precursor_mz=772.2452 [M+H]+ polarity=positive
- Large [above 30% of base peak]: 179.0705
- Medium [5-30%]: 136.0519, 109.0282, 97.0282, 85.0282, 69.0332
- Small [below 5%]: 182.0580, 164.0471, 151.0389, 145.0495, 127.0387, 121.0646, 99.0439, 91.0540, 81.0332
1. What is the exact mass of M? 771.2374
2. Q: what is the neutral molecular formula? C37H41NO17
3. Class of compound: Hydrolyzable tannins
4. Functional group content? carboxylic acid, ester, amide, phenol, alcohol, methoxy, glycoside
5. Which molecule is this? Amidepsine H
6. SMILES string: COc1cc(C)c(C(=O)Oc2cc(C)c(C(=O)Oc3cc(C)c(C(=O)NC(C)C(=O)O)c(O)c3)c(OC3OC(CO)C(O)C(O)C3OC(C)=O)c2)c(OC)c1
7. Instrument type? Orbitrap ID-X
8. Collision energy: 60% (normalized)
